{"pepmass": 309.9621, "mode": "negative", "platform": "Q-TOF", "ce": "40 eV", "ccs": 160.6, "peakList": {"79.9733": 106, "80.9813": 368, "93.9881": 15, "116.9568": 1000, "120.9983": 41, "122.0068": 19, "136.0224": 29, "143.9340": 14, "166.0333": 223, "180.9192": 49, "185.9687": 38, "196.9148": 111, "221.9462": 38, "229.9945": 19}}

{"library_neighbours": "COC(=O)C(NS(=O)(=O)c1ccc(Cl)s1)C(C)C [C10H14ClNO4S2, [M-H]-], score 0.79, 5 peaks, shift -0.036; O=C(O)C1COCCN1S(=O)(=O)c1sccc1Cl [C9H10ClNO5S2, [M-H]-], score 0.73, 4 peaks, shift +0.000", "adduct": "[M-H]-", "neutral_mass": "310.9689", "formula": "C9H10ClNO5S2", "fragments": "221.9462 C6H5ClNO2S2-, 185.9687 C6H4NO2S2-, 180.9192 C4H2ClO2S2-, 120.9983 C3H5O3S-, 116.9568 C4H2ClS-, 80.9813 C4HS-, 79.9733 C4S-", "rdbe": "5", "smiles": "O=C(O)C1COCCN1S(=O)(=O)c1ccc(Cl)s1"}
